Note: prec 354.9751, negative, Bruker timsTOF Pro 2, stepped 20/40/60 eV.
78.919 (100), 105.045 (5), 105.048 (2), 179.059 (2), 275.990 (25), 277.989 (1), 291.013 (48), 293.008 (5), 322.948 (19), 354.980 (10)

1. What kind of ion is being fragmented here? [M-H]-
2. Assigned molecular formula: C13H13BrN2O3S
3. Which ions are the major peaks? 322.948 C12H8BrN2O2S-; 105.045 C6H5N2-; 78.919 Br-
4. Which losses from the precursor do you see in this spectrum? CH4O (methanol) to 322.948
5. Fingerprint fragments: 78.919 = bromide
6. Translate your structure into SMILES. COc1ccc(Br)cc1S(=O)(=O)Nc1ncccc1C
